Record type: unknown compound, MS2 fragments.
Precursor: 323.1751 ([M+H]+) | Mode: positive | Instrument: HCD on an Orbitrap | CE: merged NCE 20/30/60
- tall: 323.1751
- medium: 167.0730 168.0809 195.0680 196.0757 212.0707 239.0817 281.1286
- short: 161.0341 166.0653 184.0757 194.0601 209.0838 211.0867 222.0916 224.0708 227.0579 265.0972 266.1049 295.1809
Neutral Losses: C3H6 (propene) to 281.1286
Formula: C20H22N2O2
Smiles: CCCCCCNC(=O)c1cc(-c2ccco2)nc2ccccc12
